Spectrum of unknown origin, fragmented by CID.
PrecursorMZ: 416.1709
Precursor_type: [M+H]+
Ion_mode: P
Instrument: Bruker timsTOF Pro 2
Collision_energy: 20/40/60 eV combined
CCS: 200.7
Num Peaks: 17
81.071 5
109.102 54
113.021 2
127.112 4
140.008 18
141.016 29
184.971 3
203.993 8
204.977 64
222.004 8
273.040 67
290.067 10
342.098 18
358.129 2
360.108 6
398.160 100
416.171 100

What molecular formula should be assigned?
C20H27F2NO4S
Compound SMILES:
CC1(C)CC(NC(=O)c2c(F)ccc(S(=O)(=O)C3CCCC3)c2F)C(C)(C)O1
